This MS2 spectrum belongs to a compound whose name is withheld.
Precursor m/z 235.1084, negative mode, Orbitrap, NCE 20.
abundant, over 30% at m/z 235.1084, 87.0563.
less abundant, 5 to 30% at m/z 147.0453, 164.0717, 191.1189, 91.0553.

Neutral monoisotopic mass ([M-H]-): 235.1084 + 1.0073 = 236.1157 Da
Candidate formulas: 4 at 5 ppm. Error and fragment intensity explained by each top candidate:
C10H18F2N2S -0.8 ppm, 4%
C12H16N2O3 -1.8 ppm, 100%
C7H17ClN6O +1.9 ppm, 90%
C6H17N6O2P +2.6 ppm, 94%
C12H16N2O3 is favoured by the fragmentation data (-1.8 ppm; RDBE 6).
Sub-formulas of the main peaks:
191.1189 C11H15N2O-, loss of carbon dioxide (CO2)
164.0717 C9H10NO2-, loss of C3H5NO
147.0453 C9H7O2-, loss of C3H8N2O
91.0553 C7H7-, loss of C5H8N2O3
87.0563 C3H7N2O-, loss of C9H8O2
Superclass/class: Amino acids, peptides, and analogues
Structure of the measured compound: Ala-phe, C12H16N2O3, CC(N)C(=O)NC(Cc1ccccc1)C(=O)O.
